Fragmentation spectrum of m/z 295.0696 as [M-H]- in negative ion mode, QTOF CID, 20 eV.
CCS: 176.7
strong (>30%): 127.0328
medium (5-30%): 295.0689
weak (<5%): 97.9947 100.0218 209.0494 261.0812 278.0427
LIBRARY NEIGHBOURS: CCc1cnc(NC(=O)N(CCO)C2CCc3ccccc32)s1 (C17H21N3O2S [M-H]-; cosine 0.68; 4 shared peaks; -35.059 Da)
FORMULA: C12H16N4OS2
PRECURSOR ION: C12H15N4OS2-
GROUPS: urea, thiazole
SMILES: CCc1cnc(NC(=O)NCc2nc(C)c(C)s2)s1
